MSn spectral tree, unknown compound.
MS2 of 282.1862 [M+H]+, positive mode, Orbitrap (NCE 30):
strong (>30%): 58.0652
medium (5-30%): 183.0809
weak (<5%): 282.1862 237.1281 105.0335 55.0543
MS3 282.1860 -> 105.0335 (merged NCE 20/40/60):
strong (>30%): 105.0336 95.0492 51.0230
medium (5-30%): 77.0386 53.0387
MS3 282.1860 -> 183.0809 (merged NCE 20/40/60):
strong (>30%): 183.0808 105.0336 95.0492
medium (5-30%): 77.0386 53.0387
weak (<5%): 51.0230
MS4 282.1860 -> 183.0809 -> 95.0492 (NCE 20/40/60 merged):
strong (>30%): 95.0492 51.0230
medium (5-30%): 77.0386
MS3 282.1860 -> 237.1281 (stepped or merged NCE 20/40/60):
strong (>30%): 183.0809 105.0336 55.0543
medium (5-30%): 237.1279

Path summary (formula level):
C19H24NO+ -(C12H19N)-> C7H5O+
C19H24NO+ -(C6H13N)-> C13H11O+ -(C7H4)-> C6H7O+
C19H24NO+ -(C2H7N)-> C17H17O+
1. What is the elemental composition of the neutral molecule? C19H23NO
2. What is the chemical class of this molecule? Benzene and substituted derivatives / Diphenylmethanes
3. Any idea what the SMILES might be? CN(C)CC1CCOC1(c1ccccc1)c1ccccc1
4. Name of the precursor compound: Blarcamesine
